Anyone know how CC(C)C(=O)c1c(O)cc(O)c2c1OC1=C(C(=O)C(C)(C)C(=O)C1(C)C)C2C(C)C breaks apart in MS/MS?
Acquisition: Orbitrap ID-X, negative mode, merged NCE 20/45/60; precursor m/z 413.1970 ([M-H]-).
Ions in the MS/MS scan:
strong (>30%): 355.1163 [C20H19O6-] 413.1952 [C24H29O6-]
medium (5-30%): 337.1062 [C20H17O5-]
weak (<5%): 147.0448 [C9H7O2-] 285.0752 [C16H13O5-] 297.0379 311.0538 340.0932 [C19H16O6-] 369.0772
